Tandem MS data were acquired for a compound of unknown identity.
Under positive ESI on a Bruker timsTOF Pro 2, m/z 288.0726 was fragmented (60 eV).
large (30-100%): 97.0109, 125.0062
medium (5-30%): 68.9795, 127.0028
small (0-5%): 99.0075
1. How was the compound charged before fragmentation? [M+H]+
2. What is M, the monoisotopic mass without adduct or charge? 287.0650
3. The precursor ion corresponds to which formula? C12H18NO3S2+
4. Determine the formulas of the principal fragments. 125.0062 C6H5OS+, 97.0109 C5H5S+, 68.9795 C3HS+
5. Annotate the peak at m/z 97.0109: C5H5S+
6. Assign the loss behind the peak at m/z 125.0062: C6H13NO2S
7. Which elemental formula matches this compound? C12H17NO3S2
8. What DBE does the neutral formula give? 5
9. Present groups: amide; thiophene
10. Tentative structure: Cc1cscc1C(=O)N1CCS(=O)(=O)C(C)C1C
